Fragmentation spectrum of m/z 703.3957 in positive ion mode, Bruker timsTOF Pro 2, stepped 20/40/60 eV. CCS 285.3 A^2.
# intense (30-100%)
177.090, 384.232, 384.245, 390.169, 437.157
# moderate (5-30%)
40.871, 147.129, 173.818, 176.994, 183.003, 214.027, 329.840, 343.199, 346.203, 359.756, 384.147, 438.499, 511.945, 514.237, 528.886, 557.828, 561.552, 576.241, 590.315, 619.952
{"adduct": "[2M+H]+", "formula": "C21H25N3O2", "smiles": "c1ccccc1C(=O)NC(CC(=O)N1CCC(N)CC1)c1ccccc1"}
